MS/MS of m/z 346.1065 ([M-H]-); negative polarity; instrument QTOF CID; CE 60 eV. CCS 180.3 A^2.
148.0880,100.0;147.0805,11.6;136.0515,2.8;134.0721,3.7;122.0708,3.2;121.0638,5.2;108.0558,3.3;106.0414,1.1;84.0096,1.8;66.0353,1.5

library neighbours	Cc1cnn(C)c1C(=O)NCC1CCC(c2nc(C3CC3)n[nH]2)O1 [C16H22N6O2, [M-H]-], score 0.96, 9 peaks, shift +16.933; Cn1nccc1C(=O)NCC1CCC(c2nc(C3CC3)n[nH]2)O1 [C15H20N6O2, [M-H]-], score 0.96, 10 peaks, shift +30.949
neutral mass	347.1149
formula	C16H18ClN5O2
smiles	O=C(NCC1CCC(c2nc(C3CC3)n[nH]2)O1)c1ccncc1Cl
